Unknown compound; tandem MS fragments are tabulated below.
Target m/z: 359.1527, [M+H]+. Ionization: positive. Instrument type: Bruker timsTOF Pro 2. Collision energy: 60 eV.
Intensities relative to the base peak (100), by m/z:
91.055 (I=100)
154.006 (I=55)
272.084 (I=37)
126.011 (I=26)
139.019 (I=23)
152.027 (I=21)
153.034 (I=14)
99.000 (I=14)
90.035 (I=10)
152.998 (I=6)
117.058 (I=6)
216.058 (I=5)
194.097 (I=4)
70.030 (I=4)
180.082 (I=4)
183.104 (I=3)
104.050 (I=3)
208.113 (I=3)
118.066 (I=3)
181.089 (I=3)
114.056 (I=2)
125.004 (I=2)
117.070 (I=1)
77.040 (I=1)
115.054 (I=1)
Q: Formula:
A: C20H23ClN2O2
Q: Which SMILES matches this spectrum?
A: O=C(c1ccc(NCCCc2ccccc2)cc1Cl)N1CCOCC1
